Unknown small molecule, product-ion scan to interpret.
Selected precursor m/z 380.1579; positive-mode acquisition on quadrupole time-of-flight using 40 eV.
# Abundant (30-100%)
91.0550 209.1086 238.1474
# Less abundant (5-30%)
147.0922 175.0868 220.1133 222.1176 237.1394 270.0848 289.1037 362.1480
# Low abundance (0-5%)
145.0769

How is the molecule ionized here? [M+H]+
Monoisotopic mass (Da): 379.1496
Identify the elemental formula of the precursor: C22H20F2N3O+
Fragment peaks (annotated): 362.1480 C22H18F2N3+, 270.0848 C15H10F2N3+, 175.0868 C10H11N2O+, 147.0922 C9H11N2+
The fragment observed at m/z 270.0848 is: C15H10F2N3+
Detected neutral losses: H2O (water) to 362.1480
State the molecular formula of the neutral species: C22H19F2N3O
Index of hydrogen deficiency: 14
Key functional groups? amide, aniline nitrogen, benzene ring, pyridine, aryl fluoride
Candidate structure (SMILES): O=C(c1ncc(F)cc1F)N1CCCN(Cc2ccccc2)c2ccccc21
